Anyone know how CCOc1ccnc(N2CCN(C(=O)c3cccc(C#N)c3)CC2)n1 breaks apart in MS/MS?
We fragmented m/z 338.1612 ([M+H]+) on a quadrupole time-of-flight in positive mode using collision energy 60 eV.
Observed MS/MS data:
intense [> 30 %]: m/z 130.029 102.035
moderate [5–30 %]: m/z 130.041 75.024
faint [≤ 5 %]: m/z 120.045 95.025 76.019 74.016
CCS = 179.9
